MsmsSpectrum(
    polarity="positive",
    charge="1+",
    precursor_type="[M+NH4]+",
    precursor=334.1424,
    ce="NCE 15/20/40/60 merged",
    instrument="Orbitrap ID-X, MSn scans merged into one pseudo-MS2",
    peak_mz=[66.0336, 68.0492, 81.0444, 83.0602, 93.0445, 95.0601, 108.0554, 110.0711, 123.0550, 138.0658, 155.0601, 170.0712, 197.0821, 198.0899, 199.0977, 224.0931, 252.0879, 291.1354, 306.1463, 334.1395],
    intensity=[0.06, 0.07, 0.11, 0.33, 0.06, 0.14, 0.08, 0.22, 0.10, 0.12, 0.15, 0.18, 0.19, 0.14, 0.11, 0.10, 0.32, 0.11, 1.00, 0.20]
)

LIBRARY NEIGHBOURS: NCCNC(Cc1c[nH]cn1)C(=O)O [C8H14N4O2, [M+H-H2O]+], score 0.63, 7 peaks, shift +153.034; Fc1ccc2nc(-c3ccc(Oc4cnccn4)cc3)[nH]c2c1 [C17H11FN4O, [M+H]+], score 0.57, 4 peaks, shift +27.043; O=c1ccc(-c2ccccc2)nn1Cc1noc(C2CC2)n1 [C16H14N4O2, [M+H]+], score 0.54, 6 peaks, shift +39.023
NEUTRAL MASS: 316.1093
FORMULA: C13H20N2O5S
FRAGMENTS: 68.0492 C4H6N+; 66.0336 C4H4N+
SMILES: CCC1(NC(=O)c2cc(S(N)(=O)=O)c(C)o2)CCOCC1
